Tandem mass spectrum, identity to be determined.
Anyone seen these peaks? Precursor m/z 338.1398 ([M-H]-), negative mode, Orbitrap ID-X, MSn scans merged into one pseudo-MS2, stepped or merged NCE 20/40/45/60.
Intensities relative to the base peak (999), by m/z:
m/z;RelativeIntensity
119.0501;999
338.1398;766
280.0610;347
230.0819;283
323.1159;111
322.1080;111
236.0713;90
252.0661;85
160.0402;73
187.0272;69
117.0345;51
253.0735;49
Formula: C20H21NO4
Smiles: CCCC(=O)Nc1ccc2c(c1)C(=O)CC(c1ccc(OC)cc1)O2
